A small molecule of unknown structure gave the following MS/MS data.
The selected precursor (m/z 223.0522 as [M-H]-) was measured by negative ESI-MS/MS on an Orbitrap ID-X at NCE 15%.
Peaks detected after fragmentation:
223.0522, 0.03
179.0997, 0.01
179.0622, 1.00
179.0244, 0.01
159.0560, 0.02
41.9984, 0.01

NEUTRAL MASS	224.0597
PRECURSOR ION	C10H8FN2O3-
FRAGMENTS	179.0622 C9H8FN2O-
NEUTRAL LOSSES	CO2 (carbon dioxide) to 179.0622
FORMULA	C10H9FN2O3
RDBE	7
GROUPS	carboxylic acid, urea, benzene ring, aryl fluoride
SMILES	O=C(O)c1cc(N2CCNC2=O)ccc1F
